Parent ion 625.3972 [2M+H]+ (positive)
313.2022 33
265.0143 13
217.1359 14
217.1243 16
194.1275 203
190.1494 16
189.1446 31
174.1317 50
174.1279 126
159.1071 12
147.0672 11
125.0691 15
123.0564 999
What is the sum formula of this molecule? C18H24N4O. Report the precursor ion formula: C36H49N8O2+. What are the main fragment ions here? 313.2022 C18H25N4O+; 194.1275 C10H16N3O+; 174.1279 C12H16N+; 123.0564 C6H7N2O+. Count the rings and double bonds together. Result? 9. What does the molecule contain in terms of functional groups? amide, aniline nitrogen, benzene ring, pyrazole. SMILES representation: CCC1CN(C)c2ccccc2CN1C(=O)c1cn(C)nc1C. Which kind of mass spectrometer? Bruker timsTOF Pro 2. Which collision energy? 60 eV. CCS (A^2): 237.1.
